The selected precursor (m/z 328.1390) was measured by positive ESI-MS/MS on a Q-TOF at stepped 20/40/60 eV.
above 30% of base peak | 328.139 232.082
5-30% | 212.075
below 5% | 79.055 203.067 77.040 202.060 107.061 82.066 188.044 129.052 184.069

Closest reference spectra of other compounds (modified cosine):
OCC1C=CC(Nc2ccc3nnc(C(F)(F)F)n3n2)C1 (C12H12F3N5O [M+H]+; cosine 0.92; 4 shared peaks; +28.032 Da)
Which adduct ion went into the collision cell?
[M+H]+
Assigned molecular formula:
C14H16F3N5O
What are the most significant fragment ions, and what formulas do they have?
232.082 C8H9F3N5+
Single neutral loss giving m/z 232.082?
C6H8O
2D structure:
Cc1c(NC2C=CC(CO)C2)nn2c(C(F)(F)F)nnc2c1C
